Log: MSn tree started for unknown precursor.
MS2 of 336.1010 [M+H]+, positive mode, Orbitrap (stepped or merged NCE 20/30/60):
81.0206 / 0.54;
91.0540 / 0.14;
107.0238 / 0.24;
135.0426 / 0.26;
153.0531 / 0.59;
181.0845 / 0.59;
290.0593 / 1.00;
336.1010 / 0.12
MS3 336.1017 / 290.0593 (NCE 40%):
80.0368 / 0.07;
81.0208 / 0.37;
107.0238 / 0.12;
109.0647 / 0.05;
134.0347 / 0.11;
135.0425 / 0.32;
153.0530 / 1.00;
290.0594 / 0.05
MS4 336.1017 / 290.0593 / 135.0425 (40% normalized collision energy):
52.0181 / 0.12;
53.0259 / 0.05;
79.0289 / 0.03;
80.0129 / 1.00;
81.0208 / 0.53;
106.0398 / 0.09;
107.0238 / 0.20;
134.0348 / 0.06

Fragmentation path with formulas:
C15H18N3O4S+, minus C2H6O gives C13H12N3O3S+, minus C7H7O2S gives C6H5N3O+
- Molecular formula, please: C15H17N3O4S
- Structure, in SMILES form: CCOC(=O)c1cnn2c1N(S(=O)(=O)c1cccc(C)c1)CC2
